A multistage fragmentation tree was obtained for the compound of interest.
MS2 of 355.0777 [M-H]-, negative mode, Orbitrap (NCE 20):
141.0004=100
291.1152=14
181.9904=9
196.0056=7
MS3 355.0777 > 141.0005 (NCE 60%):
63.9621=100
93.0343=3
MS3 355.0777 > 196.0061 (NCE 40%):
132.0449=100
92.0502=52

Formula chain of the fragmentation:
C15H19N2O4S2- -(C9H14N2O2S)-> C6H5O2S-
C15H19N2O4S2- -(C7H13NOS)-> C8H6NO3S-
Provide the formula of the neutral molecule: C15H20N2O4S2. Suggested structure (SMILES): c1cccc2c1S(=O)(=O)N(CC(=O)NCCSC(C)(C)C)C2=O.
